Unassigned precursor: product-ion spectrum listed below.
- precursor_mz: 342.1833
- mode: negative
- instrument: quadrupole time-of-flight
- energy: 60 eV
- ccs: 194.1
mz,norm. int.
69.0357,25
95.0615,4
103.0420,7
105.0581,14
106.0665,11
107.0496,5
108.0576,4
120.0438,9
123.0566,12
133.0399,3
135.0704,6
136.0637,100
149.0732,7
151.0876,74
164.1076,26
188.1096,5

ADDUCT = [M-H]-
FORMULA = C19H25N3O3
GROUPS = amide, benzene ring
NAME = 5,6-diethyl-3-oxo-N-{3-[(propan-2-yloxy)methyl]phenyl}-2,3-dihydropyridazine-4-carboxamide
SMILES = CCc1n[nH]c(=O)c(C(=O)Nc2cccc(COC(C)C)c2)c1CC
